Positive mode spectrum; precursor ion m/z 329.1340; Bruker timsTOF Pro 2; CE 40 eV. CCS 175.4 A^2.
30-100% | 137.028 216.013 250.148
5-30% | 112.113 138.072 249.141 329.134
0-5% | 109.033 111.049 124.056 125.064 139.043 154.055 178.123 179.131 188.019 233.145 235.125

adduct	[M+H]+
formula	C15H21FN2O3S
fragments	250.148 C14H19FN2O+, 249.141 C14H18FN2O+, 216.013 C8H7FNO3S+, 138.072 C8H9FN+, 124.056 C7H7FN+, 112.113 C7H14N+
smiles	CC1CCCN(C(=O)c2ccc(F)c(NS(C)(=O)=O)c2)CC1
